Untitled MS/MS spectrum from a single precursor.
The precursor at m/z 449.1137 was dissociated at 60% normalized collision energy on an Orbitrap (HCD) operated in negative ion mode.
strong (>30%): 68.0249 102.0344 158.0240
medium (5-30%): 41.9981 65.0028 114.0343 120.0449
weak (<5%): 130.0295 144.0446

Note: [M+Cl]- assumed; M = 449.1137 - 34.9694 = 414.1443 Da.
Q: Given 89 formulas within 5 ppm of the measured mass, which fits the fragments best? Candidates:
C22H18N6O3 +0.6 ppm, 100%
C16H24Cl2N8O -1.7 ppm, 100%
C19H19FN6O4 -2.1 ppm, 100%
C14H22N8O5S +2.2 ppm, 100%
Candidate C22H18N6O3 preferred (+0.6 ppm, RDBE 17); candidates such as C16H24Cl2N8O achieve the same coverage only with more heteroatom kinds.
With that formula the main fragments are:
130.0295 C8H4NO-, loss of C14H14ClN5O2
114.0343 C8H4N-, loss of C14H14ClN5O3
102.0344 C7H4N-, loss of C15H14ClN5O3
68.0249 C2H2N3-, loss of C20H16ClN3O3
65.0028 C4HO-, loss of C18H17ClN6O2
41.9981 CNO-, loss of C21H18ClN5O2; cyanate
Explained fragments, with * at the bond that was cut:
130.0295 *C(=O)NCc1ccccc1*
102.0344 *NCc1ccccc1*
68.0249 *n1cncn1
65.0028 *c1ccco1
Pretty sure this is Cc1noc2nc(-c3ccco3)cc(C(=O)NCc3ccccc3Cn3cncn3)c12 - formula checks out as C22H18N6O3.
